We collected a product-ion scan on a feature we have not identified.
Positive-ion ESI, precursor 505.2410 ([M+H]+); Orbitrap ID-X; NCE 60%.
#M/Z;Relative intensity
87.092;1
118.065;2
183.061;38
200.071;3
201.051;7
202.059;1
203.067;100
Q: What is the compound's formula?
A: C29H30F2N4O2
Q: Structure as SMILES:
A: NC(CC(=O)N1CCN(C(c2ccc(F)cc2)c2ccc(F)cc2)CC1)C(=O)N1Cc2ccccc2C1
Q: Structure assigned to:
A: 1G244
